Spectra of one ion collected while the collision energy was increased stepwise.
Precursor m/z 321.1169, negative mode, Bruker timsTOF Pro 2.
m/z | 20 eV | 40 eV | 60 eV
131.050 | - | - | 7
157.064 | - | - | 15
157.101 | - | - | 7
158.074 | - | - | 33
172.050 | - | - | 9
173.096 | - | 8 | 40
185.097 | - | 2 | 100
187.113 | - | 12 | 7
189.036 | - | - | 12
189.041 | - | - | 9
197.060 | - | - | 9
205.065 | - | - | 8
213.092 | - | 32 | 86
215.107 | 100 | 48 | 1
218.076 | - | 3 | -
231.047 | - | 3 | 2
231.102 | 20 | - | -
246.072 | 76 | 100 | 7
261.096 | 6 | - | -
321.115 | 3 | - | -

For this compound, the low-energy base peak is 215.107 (C14H15O2-) and the high-energy base peak is 185.097 (C13H13O-).
{"adduct": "[M-H]-", "fragments": "246.072 C14H14O2S-, 215.107 C14H15O2-, 213.092 C14H13O2-, 187.113 C13H15O-, 185.097 C13H13O-, 173.096 C12H13O-, 158.074 C11H10O-, 157.064 C11H9O-", "formula": "C17H22O4S", "smiles": "Cc1cc2oc(=O)cc(CSCC(O)CO)c2cc1C(C)C"}
